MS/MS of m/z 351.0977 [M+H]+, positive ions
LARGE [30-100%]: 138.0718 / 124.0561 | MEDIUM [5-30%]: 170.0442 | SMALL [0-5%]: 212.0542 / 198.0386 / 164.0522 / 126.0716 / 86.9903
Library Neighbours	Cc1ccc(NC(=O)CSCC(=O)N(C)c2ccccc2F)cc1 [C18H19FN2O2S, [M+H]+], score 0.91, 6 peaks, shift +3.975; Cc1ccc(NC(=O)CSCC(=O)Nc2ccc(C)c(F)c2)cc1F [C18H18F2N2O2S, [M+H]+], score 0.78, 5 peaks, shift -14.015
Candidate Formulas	C17H16F2N2O2S (+1.1 ppm), C11H18N4O7S (+2.3 ppm), C9H23N2O8PS (-2.4 ppm), C15H24ClO3PS (+9.1 ppm); 118 CHNOPSFCl formulas within 10 ppm
Formula	C17H16F2N2O2S
Fragments	212.0542 C10H11FNOS+, 138.0718 C8H9FN+, 124.0561 C7H7FN+
Smiles	Cc1ccc(NC(=O)CSCC(=O)Nc2ccccc2F)cc1F
Name	N-(3-fluoro-4-methylphenyl)-2-({[(2-fluorophenyl)carbamoyl]methyl}sulfanyl)acetamide
Instrument	Bruker timsTOF Pro 2
Collision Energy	40 eV
Ccs	184.8
